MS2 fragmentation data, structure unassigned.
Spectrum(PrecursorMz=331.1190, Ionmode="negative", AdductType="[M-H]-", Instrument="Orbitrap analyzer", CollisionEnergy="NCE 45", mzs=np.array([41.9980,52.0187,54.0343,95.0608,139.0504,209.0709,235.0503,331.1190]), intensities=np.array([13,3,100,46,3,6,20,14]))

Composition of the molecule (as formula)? C19H16N4O2. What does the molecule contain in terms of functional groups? amide; benzene ring; pyrazole. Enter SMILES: Cc1cc(C(=O)Nc2cccc(-c3nc4ccccc4o3)c2)n(C)n1.
